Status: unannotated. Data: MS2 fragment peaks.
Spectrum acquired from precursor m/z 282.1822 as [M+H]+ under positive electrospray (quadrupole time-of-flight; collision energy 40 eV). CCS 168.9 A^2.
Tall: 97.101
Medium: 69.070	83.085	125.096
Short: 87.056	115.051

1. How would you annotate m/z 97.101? C7H13+
2. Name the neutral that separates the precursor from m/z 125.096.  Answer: C6H11N3O2
3. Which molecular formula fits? C14H23N3O3
4. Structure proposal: COCc1noc(C(C)NC(=O)CC2CCCCC2)n1
5. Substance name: 2-cyclohexyl-N-{1-[3-(methoxymethyl)-1,2,4-oxadiazol-5-yl]ethyl}acetamide
